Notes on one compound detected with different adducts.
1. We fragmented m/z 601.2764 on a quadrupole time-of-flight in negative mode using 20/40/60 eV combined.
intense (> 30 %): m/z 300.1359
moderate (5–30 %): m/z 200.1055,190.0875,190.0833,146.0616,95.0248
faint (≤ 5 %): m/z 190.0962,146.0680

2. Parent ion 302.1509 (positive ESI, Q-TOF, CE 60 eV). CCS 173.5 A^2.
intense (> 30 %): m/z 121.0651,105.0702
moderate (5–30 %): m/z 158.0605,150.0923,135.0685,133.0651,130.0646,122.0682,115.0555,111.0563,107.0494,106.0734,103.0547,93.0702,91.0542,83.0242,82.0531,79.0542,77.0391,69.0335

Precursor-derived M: 301.1418 from 601.2764 as [2M-H]-, 301.1436 from 302.1509 as [M+H]+.
- What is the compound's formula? C16H19N3O3
- What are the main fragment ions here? from the [2M-H]- precursor, 300.1359 C16H18N3O3-; 190.0875 C11H12NO2-; 146.0616 C9H8NO-; 95.0248 C4H3N2O-
- Please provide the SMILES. Cc1noc(CCCC(=O)N2CCc3ccc(O)cc3C2)n1
- Molecule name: 1-(7-hydroxy-1,2,3,4-tetrahydroisoquinolin-2-yl)-4-(3-methyl-1,2,4-oxadiazol-5-yl)butan-1-one
